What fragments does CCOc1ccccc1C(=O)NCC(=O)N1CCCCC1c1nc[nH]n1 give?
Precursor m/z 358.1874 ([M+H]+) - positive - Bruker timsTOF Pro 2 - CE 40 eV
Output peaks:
<5%: 103.0546, 93.0342, 93.0705. 5-30%: 121.0289, 131.0495, 70.0409. >30%: 149.0604, 121.0654, 153.1142, 84.0818.
Ion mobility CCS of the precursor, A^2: 185.2
